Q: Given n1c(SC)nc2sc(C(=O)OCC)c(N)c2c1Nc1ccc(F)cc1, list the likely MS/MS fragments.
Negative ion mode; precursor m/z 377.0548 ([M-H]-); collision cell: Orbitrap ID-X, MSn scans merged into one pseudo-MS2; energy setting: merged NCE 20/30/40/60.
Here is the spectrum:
strong (>30%): 57.975 255.014 256.022 303.017 305.033 331.012 349.022 377.054
medium (5-30%): 81.976 90.010 102.010 103.018 128.013 133.982 160.993 192.964 222.034 228.003 257.030 276.007
